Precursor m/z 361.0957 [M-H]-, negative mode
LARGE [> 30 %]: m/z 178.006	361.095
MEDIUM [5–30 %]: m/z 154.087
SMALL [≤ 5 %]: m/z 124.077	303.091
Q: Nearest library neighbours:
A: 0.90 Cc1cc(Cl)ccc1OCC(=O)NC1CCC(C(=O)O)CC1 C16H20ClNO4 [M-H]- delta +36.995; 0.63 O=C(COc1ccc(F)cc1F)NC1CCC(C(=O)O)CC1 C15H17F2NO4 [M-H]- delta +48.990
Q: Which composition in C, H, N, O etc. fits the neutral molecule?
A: C18H19ClN2O4
Q: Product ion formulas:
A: 178.006 C9H5ClNO-; 154.087 C8H12NO2-; 124.077 C7H10NO-
Q: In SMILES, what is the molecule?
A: O=C(COc1ccc(Cl)c2cccnc12)NC1CCC(C(=O)O)CC1
Q: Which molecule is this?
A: 4-{2-[(5-chloroquinolin-8-yl)oxy]acetamido}cyclohexane-1-carboxylic acid
Q: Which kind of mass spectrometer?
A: Bruker timsTOF Pro 2
Q: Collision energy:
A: stepped 20/40/60 eV
Q: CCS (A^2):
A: 194.4
